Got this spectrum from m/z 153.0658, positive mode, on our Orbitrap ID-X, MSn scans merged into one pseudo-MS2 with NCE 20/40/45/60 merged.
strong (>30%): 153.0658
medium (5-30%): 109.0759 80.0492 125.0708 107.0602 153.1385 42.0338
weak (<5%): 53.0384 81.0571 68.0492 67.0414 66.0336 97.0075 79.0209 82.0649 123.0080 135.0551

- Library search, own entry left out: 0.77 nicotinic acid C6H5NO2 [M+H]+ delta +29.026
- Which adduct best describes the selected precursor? [M+H]+
- Molecular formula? C7H8N2O2
- Peak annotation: 125.0708 C6H9N2O+, 109.0759 C6H9N2+, 107.0602 C6H7N2+
- Determine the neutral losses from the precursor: CO (carbon monoxide) to 125.0708; CO2 (carbon dioxide) to 109.0759; CH2O2 (formic acid (or H2O + CO)) to 107.0602
- Putative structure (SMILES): Cc1cc(C(=O)O)c(C)nn1
